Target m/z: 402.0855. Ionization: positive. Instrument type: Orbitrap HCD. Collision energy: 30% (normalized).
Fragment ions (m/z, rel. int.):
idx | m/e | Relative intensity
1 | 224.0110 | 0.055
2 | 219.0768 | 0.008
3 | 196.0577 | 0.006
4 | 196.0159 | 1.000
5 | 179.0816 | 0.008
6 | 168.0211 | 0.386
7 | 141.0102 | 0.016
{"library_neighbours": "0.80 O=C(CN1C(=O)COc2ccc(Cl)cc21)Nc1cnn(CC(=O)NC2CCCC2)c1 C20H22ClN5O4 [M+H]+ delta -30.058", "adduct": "[M+H]+", "formula": "C19H16ClN3O5", "fragments": "196.0159 C9H7ClNO2+; 168.0211 C8H7ClNO+", "groups": "lactam; methoxy; benzene ring; aryl chloride", "smiles": "COc1ccc(-c2noc(CN3C(=O)COc4ccc(Cl)cc43)n2)c(OC)c1"}
